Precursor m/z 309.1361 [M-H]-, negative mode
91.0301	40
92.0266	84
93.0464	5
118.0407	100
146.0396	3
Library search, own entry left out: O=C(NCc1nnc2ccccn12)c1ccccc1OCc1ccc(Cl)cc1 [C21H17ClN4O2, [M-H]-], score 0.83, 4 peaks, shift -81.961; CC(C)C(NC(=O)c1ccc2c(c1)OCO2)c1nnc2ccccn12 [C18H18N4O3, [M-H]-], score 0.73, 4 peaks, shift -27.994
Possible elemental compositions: C17H18N4O2 (+1.3 ppm), C17H26OS2 (+2.8 ppm), C11H20F2N4O4 (-6.1 ppm), C12H24FN2O4P (-7.7 ppm), C14H22N4O2S (-9.6 ppm); 33 CHNOPSFCl formulas within 10 ppm
Assigned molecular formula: C17H18N4O2
Loss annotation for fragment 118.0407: C11H13NO2
Common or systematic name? 4-propoxy-N-({[1,2,4]triazolo[4,3-a]pyridin-3-yl}methyl)benzamide
Structure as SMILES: CCCOc1ccc(C(=O)NCc2nnc3ccccn23)cc1
Instrument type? Bruker timsTOF Pro 2
Collision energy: 60 eV
Collision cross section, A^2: 183.8
